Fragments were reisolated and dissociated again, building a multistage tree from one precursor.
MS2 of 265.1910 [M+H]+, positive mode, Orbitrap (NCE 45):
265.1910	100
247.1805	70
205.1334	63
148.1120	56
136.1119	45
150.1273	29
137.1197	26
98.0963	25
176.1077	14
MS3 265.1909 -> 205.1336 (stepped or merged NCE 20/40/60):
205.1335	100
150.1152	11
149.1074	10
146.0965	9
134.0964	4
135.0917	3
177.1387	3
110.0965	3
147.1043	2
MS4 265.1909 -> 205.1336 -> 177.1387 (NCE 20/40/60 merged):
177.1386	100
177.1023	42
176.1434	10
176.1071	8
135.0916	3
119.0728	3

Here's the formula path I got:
C15H25N2O2+ -(C3H8O)-> C12H17N2O+ -(CO)-> C11H17N2+
What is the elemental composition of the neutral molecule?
C15H24N2O2
Predicted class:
Matrine alkaloids
Biosynthetic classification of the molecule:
Alkaloids > Lysine alkaloids
Proposed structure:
O=C1CCCC2C3CCC[N+]4([O-])CCCC(CN12)C34
Best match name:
Oxymatrine
Typical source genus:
Sophora
